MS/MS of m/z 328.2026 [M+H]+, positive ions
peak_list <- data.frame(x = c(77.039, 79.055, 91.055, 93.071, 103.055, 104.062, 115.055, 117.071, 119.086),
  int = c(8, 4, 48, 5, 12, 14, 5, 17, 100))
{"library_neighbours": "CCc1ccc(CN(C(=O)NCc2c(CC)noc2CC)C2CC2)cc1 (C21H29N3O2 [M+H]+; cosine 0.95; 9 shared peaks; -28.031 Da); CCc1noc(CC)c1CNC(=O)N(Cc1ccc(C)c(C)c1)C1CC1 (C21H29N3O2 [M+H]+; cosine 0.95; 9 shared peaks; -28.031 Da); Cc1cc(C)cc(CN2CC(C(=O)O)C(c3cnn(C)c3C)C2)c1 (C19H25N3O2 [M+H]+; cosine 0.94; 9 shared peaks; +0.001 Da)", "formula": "C19H25N3O2", "precursor_ion": "C19H26N3O2+", "name": "(3R,4S)-4-(1,5-dimethyl-1H-pyrazol-4-yl)-1-[(2,6-dimethylphenyl)methyl]pyrrolidine-3-carboxylic acid", "smiles": "c1(C)cccc(C)c1CN1CC(C(=O)O)C(c2cnn(C)c2C)C1", "instrument": "Bruker timsTOF Pro 2", "collision_energy": "60 eV", "ccs": "179.5"}
